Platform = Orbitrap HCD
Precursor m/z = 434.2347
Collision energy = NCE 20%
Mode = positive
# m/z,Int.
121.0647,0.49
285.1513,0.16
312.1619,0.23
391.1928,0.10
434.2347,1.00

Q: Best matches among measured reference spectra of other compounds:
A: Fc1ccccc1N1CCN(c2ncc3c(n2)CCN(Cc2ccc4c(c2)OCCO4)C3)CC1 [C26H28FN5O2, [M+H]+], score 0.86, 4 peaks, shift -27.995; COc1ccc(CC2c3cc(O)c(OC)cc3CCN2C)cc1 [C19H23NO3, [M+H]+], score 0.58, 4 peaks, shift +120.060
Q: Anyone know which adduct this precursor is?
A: [M+H]+
Q: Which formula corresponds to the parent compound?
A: C25H28FN5O
Q: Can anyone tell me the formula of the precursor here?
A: C25H29FN5O+
Q: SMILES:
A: COc1ccccc1CN1CCc2nc(N3CCN(c4ccccc4F)CC3)ncc2C1
Q: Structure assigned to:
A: 1-(2-FLUOROPHENYL)-4-{6-[(2-METHOXYPHENYL)METHYL]-5H,6H,7H,8H-PYRIDO[4,3-D]PYRIMIDIN-2-YL}PIPERAZINE
